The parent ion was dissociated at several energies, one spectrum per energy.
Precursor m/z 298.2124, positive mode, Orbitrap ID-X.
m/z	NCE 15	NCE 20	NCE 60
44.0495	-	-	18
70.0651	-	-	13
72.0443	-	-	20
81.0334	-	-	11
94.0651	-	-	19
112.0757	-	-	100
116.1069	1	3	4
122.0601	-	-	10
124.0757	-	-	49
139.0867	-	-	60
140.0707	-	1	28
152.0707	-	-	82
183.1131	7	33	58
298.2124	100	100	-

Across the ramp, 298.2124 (C15H28N3O3+) is the base peak at the low end and 112.0757 (C6H10NO+) at the high end.
{"adduct": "[M+H]+", "formula": "C15H27N3O3", "name": "N-[2-(3,3-dimethylmorpholin-4-yl)ethyl]-1-methyl-2-oxopiperidine-4-carboxamide", "smiles": "CN1CCC(C(=O)NCCN2CCOCC2(C)C)CC1=O"}
